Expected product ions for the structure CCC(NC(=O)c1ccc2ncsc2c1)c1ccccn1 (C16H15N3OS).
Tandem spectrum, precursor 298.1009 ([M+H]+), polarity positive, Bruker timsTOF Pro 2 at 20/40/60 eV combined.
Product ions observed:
strong (>30%): 120.0811 [C8H10N+] 134.0063 [C7H4NS+] 162.0018 [C8H4NOS+] 298.1015 [C16H16N3OS+]
medium (5-30%): 90.0342 [C6H4N+] 92.0498 [C6H6N+] 106.9953
weak (<5%): 78.0342 [C5H4N+] 179.0283 [C8H7N2OS+] 280.0912 [C16H14N3S+]
